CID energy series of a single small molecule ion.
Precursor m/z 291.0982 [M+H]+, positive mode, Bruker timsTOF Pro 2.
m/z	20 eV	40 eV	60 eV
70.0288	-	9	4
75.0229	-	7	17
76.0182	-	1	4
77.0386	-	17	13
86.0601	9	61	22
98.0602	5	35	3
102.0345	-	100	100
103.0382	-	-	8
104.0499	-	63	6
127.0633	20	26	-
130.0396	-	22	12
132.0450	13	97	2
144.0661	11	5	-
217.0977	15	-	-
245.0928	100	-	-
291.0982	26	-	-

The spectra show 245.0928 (C13H13N2O3+) as the strongest signal at low energy, with 102.0345 (C7H4N+) taking its place at high energy.
FORMULA: C14H14N2O5
SMILES: C(=O)(COc1ccc(C#N)cc1)N1CCOC(C(=O)O)C1
NAME: 4-[2-(4-cyanophenoxy)acetyl]morpholine-2-carboxylic acid
